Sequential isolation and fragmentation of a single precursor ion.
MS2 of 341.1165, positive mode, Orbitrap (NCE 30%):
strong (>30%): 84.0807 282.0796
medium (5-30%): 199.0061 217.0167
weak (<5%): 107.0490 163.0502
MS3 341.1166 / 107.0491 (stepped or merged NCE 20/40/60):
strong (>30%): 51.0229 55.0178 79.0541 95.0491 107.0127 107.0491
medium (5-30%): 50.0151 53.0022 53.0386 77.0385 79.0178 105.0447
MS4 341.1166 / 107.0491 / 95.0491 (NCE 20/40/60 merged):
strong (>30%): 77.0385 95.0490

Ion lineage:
C15H21N2O5S+, minus C8H14N2O4S gives C7H7O+, minus C gives C6H7O+
Which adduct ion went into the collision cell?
[M+H]+
Neutral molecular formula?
C15H20N2O5S
Compound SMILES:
CNC(=O)C1CCCCN1S(=O)(=O)c1cccc2c1OCCO2
